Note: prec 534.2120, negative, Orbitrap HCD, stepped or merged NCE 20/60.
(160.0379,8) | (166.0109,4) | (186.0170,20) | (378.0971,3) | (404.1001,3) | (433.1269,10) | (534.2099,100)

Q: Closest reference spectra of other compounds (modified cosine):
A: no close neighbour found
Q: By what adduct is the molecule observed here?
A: [M-H]-
Q: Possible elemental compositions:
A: C29H28F3N5O2 (-0.4 ppm), C22H43ClFNO6S2 (-2.2 ppm), C21H38ClN7O3S2 (+5.0 ppm); 167 CHNOPSFCl formulas within 5 ppm
Q: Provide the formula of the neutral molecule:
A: C29H28F3N5O2
Q: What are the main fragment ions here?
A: 186.0170 C8H3F3NO-; 166.0109 C8H2F2NO-; 160.0379 C7H5F3N-
Q: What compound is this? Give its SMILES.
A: Cc1ccc(C(=O)Nc2cccc(C(F)(F)F)c2)cc1-c1ccc2nc(NCCN3CCOCC3)ncc2c1
Q: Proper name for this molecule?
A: AMG-47a
